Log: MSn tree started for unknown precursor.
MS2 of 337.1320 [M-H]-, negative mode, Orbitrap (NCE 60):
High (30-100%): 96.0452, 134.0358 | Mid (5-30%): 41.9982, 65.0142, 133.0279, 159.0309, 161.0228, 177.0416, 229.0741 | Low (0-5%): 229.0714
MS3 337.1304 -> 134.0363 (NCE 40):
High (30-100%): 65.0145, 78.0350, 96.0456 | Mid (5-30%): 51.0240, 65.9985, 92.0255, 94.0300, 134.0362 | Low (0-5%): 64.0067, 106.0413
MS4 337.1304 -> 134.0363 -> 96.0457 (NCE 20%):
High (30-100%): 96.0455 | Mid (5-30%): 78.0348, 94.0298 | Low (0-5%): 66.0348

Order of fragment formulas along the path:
C18H17N4O3- -(C12H13NO2)-> C6H4N3O-
FORMULA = C18H18N4O3
SMILES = O=C(NCC1(C(O)c2ccccc2)CC1)c1c[nH]n2c(=O)ccnc12
NAME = N-({1-[hydroxy(phenyl)methyl]cyclopropyl}methyl)-7-oxo-4H,7H-pyrazolo[1,5-a]pyrimidine-3-carboxamide
